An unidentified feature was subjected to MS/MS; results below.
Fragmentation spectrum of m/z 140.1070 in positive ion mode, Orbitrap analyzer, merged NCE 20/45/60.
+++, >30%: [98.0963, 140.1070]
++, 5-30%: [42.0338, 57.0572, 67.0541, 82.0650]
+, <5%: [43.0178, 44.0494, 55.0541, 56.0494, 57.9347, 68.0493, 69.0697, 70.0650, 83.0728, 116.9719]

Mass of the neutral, [M+H]+ basis: 140.1070 - 1.0073 = 139.0997 Da
Unambiguously C8H13NO: the only formula within 5 ppm (+0.1 ppm, RDBE 3).
Interpretation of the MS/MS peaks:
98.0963 C6H12N+, loss of C2H2O
82.0650 C5H8N+, loss of C3H6O
67.0541 C5H7+, loss of C3H7NO
57.0572 C3H7N+, loss of C5H7O
56.0494 C3H6N+, loss of C5H8O
44.0494 C2H6N+, loss of C6H8O
42.0338 C2H4N+, loss of C6H10O
Structure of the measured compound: (1R,5S)-8-methyl-8-azabicyclo[3.2.1]octan-3-one, C8H13NO, CN1C2CCC1CC(=O)C2.
